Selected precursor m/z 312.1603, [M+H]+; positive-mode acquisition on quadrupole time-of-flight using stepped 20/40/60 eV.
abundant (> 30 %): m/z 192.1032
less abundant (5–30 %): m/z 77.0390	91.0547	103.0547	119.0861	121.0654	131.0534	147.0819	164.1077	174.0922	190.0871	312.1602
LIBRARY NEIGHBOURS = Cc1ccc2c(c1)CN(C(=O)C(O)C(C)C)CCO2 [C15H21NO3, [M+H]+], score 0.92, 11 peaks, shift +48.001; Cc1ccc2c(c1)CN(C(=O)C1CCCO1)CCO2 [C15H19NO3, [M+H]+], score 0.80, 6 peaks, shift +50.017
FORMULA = C19H21NO3
PRECURSOR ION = C19H22NO3+
FRAGMENTS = 192.1032 C11H14NO2+, 164.1077 C10H14NO+, 103.0547 C8H7+
RDBE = 10
SMILES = Cc1ccc2c(c1)CN(C(=O)C(O)Cc1ccccc1)CCO2
